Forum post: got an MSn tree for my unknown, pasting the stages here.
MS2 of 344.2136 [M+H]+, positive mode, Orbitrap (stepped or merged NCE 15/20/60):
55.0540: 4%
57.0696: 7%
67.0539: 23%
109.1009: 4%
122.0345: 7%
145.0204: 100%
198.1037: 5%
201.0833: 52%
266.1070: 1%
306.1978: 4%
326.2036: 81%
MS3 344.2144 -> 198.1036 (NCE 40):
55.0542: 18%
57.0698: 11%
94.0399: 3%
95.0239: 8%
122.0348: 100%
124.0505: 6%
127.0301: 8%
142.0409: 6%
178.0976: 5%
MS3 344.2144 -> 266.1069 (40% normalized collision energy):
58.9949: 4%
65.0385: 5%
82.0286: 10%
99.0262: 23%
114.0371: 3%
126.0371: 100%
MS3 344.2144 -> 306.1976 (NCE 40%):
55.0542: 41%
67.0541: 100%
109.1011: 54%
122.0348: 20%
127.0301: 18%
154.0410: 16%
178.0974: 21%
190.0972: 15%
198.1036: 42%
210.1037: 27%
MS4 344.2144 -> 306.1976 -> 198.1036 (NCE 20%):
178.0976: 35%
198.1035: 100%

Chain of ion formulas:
C17H28F2N3O2+ -(C8H15FO)-> C9H13FN3O+
C17H28F2N3O2+ -(FH3O)-> C17H25FN3O+ -(C8H12)-> C9H13FN3O+
{"formula": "C17H27F2N3O2", "smiles": "CC(C)Cn1ncc(C(=O)NCC2(O)CCCCCC2)c1C(F)F"}
